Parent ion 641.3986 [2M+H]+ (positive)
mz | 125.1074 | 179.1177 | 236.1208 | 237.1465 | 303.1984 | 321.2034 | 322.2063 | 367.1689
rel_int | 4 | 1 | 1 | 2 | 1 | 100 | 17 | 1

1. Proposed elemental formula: C15H24N6O2
2. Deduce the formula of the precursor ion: C30H49N12O4+
3. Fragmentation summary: 321.2034 C15H25N6O2+, 125.1074 C7H13N2+
4. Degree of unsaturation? 7
5. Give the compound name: N-({1,4-diazabicyclo[2.2.2]octan-2-yl}methyl)-1-(oxan-4-yl)-1H-1,2,3-triazole-4-carboxamide
6. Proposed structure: O=C(NCC1CN2CCN1CC2)c1cn(C2CCOCC2)nn1
7. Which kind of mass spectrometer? Bruker timsTOF Pro 2
8. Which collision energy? 20/40/60 eV combined
9. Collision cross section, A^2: 252.0
